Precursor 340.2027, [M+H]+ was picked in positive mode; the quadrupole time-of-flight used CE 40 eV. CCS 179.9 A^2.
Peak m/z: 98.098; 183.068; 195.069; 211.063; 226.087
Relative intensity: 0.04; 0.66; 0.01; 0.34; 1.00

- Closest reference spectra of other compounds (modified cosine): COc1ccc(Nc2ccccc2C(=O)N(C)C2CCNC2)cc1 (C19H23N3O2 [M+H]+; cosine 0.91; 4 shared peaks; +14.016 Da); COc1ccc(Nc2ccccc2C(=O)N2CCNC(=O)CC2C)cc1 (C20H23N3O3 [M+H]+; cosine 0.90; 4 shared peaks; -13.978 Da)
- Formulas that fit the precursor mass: C20H25N3O2 (+2.2 ppm), C18H30NO3P (-2.7 ppm), C17H29N3O2S (-7.7 ppm); 29 CHNOPSFCl formulas within 10 ppm
- Give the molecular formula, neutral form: C20H25N3O2
- What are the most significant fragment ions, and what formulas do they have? 226.087 C14H12NO2+, 211.063 C13H9NO2+, 183.068 C12H9NO+, 98.098 C6H12N+
- What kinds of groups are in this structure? amide; methoxy; primary amine; aniline nitrogen; benzene ring; piperidine
- Structure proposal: COc1ccc(Nc2ccccc2C(=O)N2CCC(CN)CC2)cc1
